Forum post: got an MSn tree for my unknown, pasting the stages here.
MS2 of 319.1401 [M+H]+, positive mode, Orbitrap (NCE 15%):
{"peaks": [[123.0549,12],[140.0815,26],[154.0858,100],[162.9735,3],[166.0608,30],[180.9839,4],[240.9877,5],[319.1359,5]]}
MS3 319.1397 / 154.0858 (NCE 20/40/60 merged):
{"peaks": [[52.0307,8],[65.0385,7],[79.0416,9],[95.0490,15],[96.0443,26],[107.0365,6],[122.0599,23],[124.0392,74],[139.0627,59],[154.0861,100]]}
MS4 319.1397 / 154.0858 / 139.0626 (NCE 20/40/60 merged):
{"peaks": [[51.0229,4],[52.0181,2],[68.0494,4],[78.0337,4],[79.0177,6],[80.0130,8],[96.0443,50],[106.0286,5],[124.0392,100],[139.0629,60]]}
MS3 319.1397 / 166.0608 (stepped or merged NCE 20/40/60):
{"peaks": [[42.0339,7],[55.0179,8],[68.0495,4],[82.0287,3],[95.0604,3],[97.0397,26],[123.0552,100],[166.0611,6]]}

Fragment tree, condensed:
C15H19N4O4+, minus C7H7N3O2 gives C8H12NO2+, minus CH3 gives C7H9NO2+
C15H19N4O4+, minus C8H11NO2 gives C7H8N3O2+
{"formula": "C15H18N4O4", "smiles": "COc1ccc(NC(=O)NCCn2ncccc2=O)c(OC)c1"}
